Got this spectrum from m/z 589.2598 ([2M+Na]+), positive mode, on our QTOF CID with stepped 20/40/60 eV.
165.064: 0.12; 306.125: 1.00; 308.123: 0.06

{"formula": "C13H21N3O2S", "fragments": "165.064 C6H10N2NaO2+", "name": "N,N-dimethyl-3-({methyl[(5-methylthiophen-2-yl)methyl]carbamoyl}amino)propanamide", "smiles": "Cc1ccc(CN(C)C(=O)NCCC(=O)N(C)C)s1"}
